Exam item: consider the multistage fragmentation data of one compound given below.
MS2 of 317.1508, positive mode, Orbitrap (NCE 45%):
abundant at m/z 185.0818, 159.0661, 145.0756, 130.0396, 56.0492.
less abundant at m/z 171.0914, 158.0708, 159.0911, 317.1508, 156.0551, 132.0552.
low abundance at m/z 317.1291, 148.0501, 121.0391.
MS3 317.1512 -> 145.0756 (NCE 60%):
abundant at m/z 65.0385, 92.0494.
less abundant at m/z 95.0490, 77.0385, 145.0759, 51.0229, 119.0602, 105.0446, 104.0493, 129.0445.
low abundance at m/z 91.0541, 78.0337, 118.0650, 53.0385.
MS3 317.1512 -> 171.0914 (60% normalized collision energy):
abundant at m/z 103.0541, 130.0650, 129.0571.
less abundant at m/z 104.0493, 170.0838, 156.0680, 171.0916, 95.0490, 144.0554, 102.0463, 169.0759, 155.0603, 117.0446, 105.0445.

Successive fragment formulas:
C18H17N6+ -(C9H8N4)-> C9H9N2+
C18H17N6+ -(C7H6N4)-> C11H11N2+
Q: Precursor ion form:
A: [M+H]+
Q: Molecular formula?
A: C18H16N6
Q: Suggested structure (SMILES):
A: Cc1nc2ccccc2n1C1CN(c2ncnc3ncccc23)C1
